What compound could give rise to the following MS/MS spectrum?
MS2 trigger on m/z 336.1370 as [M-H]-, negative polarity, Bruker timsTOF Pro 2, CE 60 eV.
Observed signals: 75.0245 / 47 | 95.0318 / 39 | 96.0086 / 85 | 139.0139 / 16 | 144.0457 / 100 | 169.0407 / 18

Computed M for [M-H]-: 336.1370 + 1.0073 = 337.1443
Taking C16H20FN3O4 from the 46 candidates at 10 ppm (+1.5 ppm error, RDBE 8).
Diagnostic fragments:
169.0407 C10H5N2O-, loss of C6H14FNO3
144.0457 C9H6NO-, loss of C7H13FN2O3
139.0139 C5H3N2O3-, loss of C11H16FNO
96.0086 C4H2NO2-, loss of C12H17FN2O2
95.0318 C6H4F-, loss of C10H15N3O4
75.0245 C6H3-, loss of C10H16FN3O4
Pretty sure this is CCOC1CN(C(=O)C(CC(N)=O)NC(=O)c2ccccc2F)C1 - formula checks out as C16H20FN3O4.
Without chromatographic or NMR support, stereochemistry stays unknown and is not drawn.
